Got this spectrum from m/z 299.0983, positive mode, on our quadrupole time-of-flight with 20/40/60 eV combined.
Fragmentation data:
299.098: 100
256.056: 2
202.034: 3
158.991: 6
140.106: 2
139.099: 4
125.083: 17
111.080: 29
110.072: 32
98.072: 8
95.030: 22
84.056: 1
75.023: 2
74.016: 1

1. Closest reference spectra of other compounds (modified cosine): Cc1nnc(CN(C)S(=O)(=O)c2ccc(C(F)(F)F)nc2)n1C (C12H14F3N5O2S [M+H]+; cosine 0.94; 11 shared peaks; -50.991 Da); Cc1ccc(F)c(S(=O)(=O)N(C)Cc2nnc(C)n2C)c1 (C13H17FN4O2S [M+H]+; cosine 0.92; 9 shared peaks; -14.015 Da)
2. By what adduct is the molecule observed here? [M+H]+
3. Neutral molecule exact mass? 298.0900
4. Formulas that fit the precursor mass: C6H14F4N4O5 (+3.3 ppm), C12H15FN4O2S (+3.5 ppm), C9H19N2O7P (-6.6 ppm), C10H19ClN2O6 (-7.2 ppm), C9H11FN8O3 (-9.4 ppm); 47 CHNOPSFCl formulas within 10 ppm
5. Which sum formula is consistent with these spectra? C12H15FN4O2S
6. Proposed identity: N-[(4,5-dimethyl-4H-1,2,4-triazol-3-yl)methyl]-3-fluoro-N-methylbenzene-1-sulfonamide
7. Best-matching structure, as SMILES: Cc1nnc(CN(C)S(=O)(=O)c2cccc(F)c2)n1C
